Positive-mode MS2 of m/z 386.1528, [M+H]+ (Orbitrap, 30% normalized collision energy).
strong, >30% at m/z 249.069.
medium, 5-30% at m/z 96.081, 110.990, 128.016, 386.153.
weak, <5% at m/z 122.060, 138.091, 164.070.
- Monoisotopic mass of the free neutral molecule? 385.1460
- Molecular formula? C20H23N3O3S
- Functional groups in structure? amide, methoxy, urea, benzene ring, piperidine, pyrrolidine, thiophene
- Candidate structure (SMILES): COc1ccc(C)cc1NC(=O)N1CC2CC(NC(=O)c3cccs3)C1C2
